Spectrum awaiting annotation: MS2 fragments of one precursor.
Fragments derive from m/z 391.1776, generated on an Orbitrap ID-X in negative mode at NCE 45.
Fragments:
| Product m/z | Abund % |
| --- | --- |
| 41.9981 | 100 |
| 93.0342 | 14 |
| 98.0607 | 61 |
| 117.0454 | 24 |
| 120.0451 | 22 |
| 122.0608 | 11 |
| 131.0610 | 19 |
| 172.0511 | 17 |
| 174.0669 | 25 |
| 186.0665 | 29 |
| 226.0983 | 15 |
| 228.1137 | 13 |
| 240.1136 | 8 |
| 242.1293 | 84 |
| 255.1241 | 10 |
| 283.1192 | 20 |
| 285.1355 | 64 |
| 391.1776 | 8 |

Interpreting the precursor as [M-H]- gives M = 391.1776 + 1.0073, i.e. 392.1849 Da.
At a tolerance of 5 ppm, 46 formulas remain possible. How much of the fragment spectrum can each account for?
C22H24N4O3 +0.1 ppm, 100%
C15H24N10OS -1.7 ppm, 100%
C17H25ClN8O +2.3 ppm, 100%
C16H25N8O2P +2.7 ppm, 100%
Candidate C22H24N4O3 preferred (+0.1 ppm, RDBE 13); candidates such as C15H24N10OS achieve the same coverage only with more heteroatom kinds.
Reading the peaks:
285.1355 C15H17N4O2-, loss of C7H6O
283.1192 C15H15N4O2-, loss of C7H8O
186.0665 C10H8N3O-, loss of C12H15NO2
174.0669 C9H8N3O-, loss of C13H15NO2
172.0511 C9H6N3O-, loss of C13H17NO2
120.0451 C7H6NO-, loss of C15H17N3O2
117.0454 C7H5N2-, loss of C15H18N2O3
98.0607 C5H8NO-, loss of C17H15N3O2
41.9981 CNO-, loss of C21H23N3O2; cyanate
Portions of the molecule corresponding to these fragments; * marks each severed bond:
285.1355 *CNC(=O)C1CCCN(C(=O)c2ccc3[nH]ncc3c2)C1
283.1192 *CNC(=O)C1CCCN(C(=O)c2ccc3[nH]ncc3c2)C1
120.0451 *NCc1ccccc1O*
117.0454 *c1ccc2[nH]ncc2c1
What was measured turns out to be C1C(C(=O)NCc2ccccc2OC)CCCN1C(=O)c1ccc2[nH]ncc2c1, i.e. C22H24N4O3.
Chiral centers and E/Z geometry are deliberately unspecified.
